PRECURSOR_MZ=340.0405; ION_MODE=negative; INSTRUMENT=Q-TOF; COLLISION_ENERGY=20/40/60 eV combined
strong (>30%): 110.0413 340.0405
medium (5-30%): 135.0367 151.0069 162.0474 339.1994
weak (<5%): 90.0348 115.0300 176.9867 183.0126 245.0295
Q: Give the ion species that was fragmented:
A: [M-H]-
Q: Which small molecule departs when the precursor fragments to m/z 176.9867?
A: C8H6FN3
Q: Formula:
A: C16H9ClFN5O
Q: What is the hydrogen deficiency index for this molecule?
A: 14
Q: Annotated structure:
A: c1cc(-n2ncc(C(=O)Nc3ccc(C#N)c(Cl)c3)n2)ccc1F
